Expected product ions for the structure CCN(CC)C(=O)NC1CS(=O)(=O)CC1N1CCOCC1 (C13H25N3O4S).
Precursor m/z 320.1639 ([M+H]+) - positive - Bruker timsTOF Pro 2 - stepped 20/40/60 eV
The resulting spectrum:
m/z	320.164	247.075	100.076	72.045
rel_int	43	10	100	13
annotation	C13H26N3O4S+	C9H15N2O4S+	C5H10NO+	C3H6NO+
CCS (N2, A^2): 172.6
